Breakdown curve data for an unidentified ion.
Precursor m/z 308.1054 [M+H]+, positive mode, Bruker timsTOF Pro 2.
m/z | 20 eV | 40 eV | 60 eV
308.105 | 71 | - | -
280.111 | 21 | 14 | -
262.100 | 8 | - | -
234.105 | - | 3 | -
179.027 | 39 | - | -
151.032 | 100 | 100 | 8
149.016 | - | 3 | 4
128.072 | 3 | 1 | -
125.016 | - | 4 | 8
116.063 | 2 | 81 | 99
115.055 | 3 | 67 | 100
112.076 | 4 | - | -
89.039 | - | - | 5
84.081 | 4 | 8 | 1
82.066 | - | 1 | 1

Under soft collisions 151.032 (C9H8Cl+) leads; under hard collisions 115.055 (C9H7+) leads.
{"fragments": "280.111 C15H19ClNO2+; 179.027 C10H8ClO+; 151.032 C9H8Cl+; 116.063 C9H8+; 115.055 C9H7+", "formula": "C16H18ClNO3", "smiles": "CC1(C(=O)O)CCN(C(=O)C2(c3ccc(Cl)cc3)CC2)C1"}
